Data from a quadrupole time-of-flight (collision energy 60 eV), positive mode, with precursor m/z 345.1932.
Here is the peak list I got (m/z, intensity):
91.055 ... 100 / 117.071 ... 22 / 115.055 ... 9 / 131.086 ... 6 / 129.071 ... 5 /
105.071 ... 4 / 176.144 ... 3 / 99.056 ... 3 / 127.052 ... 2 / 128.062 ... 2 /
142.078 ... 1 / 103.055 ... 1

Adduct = [M+H]+
Neutral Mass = 344.1848
Precursor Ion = C18H25N4O3+
Fragments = 131.086 C10H11+; 129.071 C10H9+; 117.071 C9H9+; 115.055 C9H7+; 105.071 C8H9+; 91.055 C7H7+
Diagnostic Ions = 91.055 = benzyl/tropylium
Formula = C18H24N4O3
Rdbe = 9
Groups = imide, urea, benzene ring, piperidine
Smiles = O=C(NCCN1C(=O)CNC1=O)N1CCC(Cc2ccccc2)CC1
Name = 4-benzyl-N-[2-(2,5-dioxoimidazolidin-1-yl)ethyl]piperidine-1-carboxamide
